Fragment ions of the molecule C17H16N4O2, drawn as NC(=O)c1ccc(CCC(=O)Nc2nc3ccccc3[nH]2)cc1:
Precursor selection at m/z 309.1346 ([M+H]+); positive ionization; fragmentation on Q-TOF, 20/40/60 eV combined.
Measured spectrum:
Mz = np.array([77.039,92.050,103.054,105.070,106.066,107.061,131.049,133.065,134.072,159.045,292.108,309.135])
i = np.array([3,9,5,3,5,3,8,3,100,9,26,42])
annotation = ["C6H5+","C6H6N+","C8H7+","C8H9+","C7H8N+","","C9H7O+","C9H9O+","C7H8N3+","C10H7O2+","C17H14N3O2+","C17H17N4O2+"]
CCS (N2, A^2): 165.5
